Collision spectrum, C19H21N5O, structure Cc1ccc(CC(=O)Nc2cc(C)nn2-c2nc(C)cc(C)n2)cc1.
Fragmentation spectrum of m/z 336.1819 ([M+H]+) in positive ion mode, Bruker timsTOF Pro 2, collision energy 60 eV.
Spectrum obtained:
# above 30% of base peak
96.069, 105.071 [C8H9+], 123.080, 204.125 [C10H14N5+]
# 5-30%
77.040 [C6H5+], 79.055 [C6H7+], 95.061 [C5H7N2+], 103.055 [C8H7+], 107.061 [C6H7N2+], 136.088, 150.105, 160.088, 161.096, 162.102, 163.100, 187.099 [C10H11N4+]
# below 5%
83.061 [C4H7N2+], 109.077 [C6H9N2+], 149.108, 172.075
Ion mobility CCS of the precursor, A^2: 180.0
